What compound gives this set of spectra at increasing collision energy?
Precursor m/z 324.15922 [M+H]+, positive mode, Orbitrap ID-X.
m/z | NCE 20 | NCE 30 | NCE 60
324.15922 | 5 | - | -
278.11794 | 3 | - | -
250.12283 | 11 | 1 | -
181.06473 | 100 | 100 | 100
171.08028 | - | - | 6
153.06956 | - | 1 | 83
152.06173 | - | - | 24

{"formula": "C20H21NO3", "smiles": "CCOC(=O)C1CCCN1C(=O)c1ccc(-c2ccccc2)cc1"}
